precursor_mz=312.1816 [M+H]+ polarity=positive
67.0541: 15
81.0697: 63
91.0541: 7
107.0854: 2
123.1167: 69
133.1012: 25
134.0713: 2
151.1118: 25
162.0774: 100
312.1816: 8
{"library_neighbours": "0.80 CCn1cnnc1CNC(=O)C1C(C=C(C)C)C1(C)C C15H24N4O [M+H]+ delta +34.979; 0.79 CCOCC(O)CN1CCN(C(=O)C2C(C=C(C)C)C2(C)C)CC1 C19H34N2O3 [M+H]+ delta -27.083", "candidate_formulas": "C17H21N5O (-0.9 ppm), C9H23ClFN9 (-1.8 ppm), C12H21F4N5 (+3.3 ppm), C14H22FN5O2 (-4.6 ppm); 10 CHNOPSFCl formulas within 5 ppm", "formula": "C17H21N5O", "smiles": "C1CC(C2CC2)CCC1C(=O)Nc1ccccc1-c1nn[nH]n1", "instrument": "Orbitrap ID-X", "collision_energy": "15% (normalized)"}
